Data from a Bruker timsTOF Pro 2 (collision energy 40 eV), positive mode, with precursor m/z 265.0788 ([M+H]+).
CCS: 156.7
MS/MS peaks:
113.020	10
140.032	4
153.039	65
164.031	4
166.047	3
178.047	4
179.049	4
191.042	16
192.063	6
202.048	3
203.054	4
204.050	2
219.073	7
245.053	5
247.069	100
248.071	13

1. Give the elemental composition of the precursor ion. C13H11F2N2O2+
2. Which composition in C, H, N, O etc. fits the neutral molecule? C13H10F2N2O2
3. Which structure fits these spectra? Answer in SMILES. n1c(C(=O)O)c2c(n1-c1cc(F)cc(F)c1)CCC2
4. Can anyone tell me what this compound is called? 1-(3,5-difluorophenyl)-1H,4H,5H,6H-cyclopenta[c]pyrazole-3-carboxylic acid
